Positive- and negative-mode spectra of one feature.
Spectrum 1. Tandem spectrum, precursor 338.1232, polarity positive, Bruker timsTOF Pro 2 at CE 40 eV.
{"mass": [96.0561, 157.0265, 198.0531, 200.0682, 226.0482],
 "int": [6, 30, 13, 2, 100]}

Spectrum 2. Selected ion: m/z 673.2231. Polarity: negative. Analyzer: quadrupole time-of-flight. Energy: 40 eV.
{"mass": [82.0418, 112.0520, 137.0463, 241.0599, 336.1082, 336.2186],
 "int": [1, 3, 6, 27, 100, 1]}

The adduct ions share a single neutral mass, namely 337.1159 from 338.1232 as [M+H]+, 337.1152 from 673.2231 as [2M-H]-.
{"formula": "C15H14F3N5O", "fragments": "from the [M+H]+ precursor, 226.0482 C11H7F3NO+; 198.0531 C10H7F3N+; 96.0561 C4H6N3+", "name": "1-methyl-N-[(5-methyl-1H-1,2,4-triazol-3-yl)methyl]-5-(trifluoromethyl)-1H-indole-2-carboxamide", "smiles": "c1(CNC(=O)c2cc3cc(C(F)(F)F)ccc3n2C)n[nH]c(C)n1"}
